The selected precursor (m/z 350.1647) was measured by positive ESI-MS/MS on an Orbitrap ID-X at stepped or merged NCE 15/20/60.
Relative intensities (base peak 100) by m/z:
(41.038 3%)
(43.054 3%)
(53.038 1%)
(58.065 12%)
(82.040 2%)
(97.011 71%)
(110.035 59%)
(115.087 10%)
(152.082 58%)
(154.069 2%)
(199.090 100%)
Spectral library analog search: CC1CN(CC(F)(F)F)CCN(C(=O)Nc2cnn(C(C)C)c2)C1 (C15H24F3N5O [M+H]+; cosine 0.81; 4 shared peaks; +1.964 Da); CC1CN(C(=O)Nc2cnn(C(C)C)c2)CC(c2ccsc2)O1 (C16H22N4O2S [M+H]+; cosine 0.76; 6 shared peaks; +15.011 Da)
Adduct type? [M+H]+
Formulas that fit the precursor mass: C16H29ClNO3P (+0.2 ppm), C16H23N5O2S (+0.5 ppm), C24H19N3 (-1.4 ppm), C13H21F2N5O4 (+3.6 ppm); 27 CHNOPSFCl formulas within 5 ppm
Formula: C16H23N5O2S
How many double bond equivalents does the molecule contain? 8
Connectivity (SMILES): n1ccc(NC(=O)NC(CC)C(=O)NCc2cccs2)n1CCC
